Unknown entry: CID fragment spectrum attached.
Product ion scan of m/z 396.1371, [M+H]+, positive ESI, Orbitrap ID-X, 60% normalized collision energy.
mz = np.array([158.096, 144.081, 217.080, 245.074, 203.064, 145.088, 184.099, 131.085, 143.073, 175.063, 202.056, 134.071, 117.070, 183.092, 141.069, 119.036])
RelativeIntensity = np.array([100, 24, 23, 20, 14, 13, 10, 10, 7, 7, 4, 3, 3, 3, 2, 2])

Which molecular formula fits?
C21H21N3O3S
Compound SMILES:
Cc1cccc(-n2ccnc2SCC(=O)Nc2ccc3c(c2)OCCO3)c1C
